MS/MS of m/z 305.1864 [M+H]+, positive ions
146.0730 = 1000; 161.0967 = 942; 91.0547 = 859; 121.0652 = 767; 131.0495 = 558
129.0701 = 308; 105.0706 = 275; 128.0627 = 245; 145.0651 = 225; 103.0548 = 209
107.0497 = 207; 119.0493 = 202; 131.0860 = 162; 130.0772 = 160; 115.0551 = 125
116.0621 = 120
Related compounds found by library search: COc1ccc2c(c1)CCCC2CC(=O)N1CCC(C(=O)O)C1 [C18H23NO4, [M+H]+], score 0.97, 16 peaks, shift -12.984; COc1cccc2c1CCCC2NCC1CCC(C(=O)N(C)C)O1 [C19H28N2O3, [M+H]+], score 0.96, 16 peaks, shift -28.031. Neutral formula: C17H24N2O3. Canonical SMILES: CC(NC(=O)COc1cccc2c1CCCC2)C(=O)N(C)C. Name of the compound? N,N-dimethyl-2-[2-(5,6,7,8-tetrahydronaphthalen-1-yloxy)acetamido]propanamide. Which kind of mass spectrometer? Bruker timsTOF Pro 2. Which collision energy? 60 eV. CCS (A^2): 178.4.
